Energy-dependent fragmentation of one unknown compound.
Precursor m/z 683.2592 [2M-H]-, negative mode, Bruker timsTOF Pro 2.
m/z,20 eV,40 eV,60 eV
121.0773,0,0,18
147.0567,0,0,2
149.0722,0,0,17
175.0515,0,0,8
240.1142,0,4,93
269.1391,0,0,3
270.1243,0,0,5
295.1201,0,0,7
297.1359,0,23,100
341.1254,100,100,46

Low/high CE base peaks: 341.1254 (C17H17N4O4-) / 297.1359 (C16H17N4O2-).
FORMULA: C17H18N4O4
SMILES: O=C(O)CNC(=O)c1ccc(NC(=O)c2cnn3c2CCCC3)cc1
